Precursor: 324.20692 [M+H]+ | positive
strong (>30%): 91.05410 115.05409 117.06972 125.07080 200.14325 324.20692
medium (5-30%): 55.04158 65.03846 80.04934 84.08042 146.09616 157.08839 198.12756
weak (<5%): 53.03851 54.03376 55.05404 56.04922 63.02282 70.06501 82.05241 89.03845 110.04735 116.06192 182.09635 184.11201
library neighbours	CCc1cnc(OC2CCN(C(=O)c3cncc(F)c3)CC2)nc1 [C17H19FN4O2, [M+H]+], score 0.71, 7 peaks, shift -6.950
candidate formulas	C20H25N3O (-0.4 ppm), C12H29N5O3S (+1.6 ppm), C15H25F4N3 (+3.7 ppm), C17H26FN3O2 (-3.9 ppm); 7 CHNOPSFCl formulas within 5 ppm
formula	C20H25N3O
diagnostic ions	91.05410 = benzyl/tropylium, 84.08042 = tetrahydropyridinium (piperidine type)
name	2-{[1-(2,3-dihydro-1H-inden-2-yl)piperidin-4-yl]oxy}-5-ethylpyrimidine
smiles	CCc1cnc(OC2CCN(C3Cc4ccccc4C3)CC2)nc1
instrument	Orbitrap ID-X, MSn scans merged into one pseudo-MS2
collision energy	NCE 20/40/45/60 merged
